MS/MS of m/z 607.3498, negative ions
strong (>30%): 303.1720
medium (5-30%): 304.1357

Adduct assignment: [2M-H]-
Formula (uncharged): C17H24N2O3
Rings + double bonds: 7
Instrument: Bruker timsTOF Pro 2
Collision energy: 40 eV
CCS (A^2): 243.7
